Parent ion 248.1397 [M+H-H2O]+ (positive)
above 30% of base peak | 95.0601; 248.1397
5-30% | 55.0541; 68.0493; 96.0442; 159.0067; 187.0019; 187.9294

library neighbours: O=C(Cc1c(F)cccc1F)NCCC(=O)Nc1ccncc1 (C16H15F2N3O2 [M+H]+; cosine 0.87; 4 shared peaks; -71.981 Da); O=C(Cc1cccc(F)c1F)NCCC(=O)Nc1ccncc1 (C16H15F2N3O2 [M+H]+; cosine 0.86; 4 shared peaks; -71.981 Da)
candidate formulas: C13H19N3O3 (+1.3 ppm), C11H21F2N3S (+2.1 ppm), C8H20ClN7O (+4.5 ppm), C11H24NO4P (-4.9 ppm); 5 CHNOPSFCl formulas within 5 ppm
formula: C13H19N3O3
class: Organoheterocyclic compounds > Pyridines and derivatives
smiles: O=C(CCCCCCC(=O)Nc1cccnc1)NO
name: pyroxamide
instrument: Orbitrap ID-X
collision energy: merged NCE 20/45/60
